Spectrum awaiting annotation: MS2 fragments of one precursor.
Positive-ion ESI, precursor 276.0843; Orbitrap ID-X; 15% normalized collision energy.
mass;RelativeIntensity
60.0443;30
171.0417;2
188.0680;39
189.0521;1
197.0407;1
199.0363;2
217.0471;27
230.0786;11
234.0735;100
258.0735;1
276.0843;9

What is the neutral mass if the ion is [M+H]+? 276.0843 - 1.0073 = 275.0770 Da.
We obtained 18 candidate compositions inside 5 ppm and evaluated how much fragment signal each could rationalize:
C7H18NO8P +0.1 ppm, 99%
C12H12F3NO3 +0.3 ppm, 100%
C10H9N7O3 +1.2 ppm, 99%
C10H17N3O2S2 +2.9 ppm, 61%
C6H13F3N5O2P +4.1 ppm, 94%
Fragments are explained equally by C12H12F3NO3 and C10H9N7O3; identified formula C12H12F3NO3 (+0.3 ppm, RDBE 6).
Interpretation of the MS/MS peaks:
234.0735 C10H11F3NO2+, loss of ketene (C2H2O)
230.0786 C11H11F3NO+, loss of formic acid (or H2O + CO) (CH2O2)
217.0471 C10H8F3O2+, loss of C2H5NO
188.0680 C9H9F3N+, loss of C3H4O3
60.0443 C2H6NO+, loss of C10H7F3O2
Substructures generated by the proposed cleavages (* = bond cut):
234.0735 *NC(C)(C(=O)O)c1cccc(C(F)(F)F)c1
230.0786 *C(C)(NC(C)=O)c1cccc(C(F)(F)F)c1
217.0471 *C(C)(C(=O)O)c1cccc(C(F)(F)F)c1
188.0680 *NC(*)(C)c1cccc(C(F)(F)F)c1
Formula C12H12F3NO3 - structure CC(=O)NC(C)(C(=O)O)c1cccc(C(F)(F)F)c1.
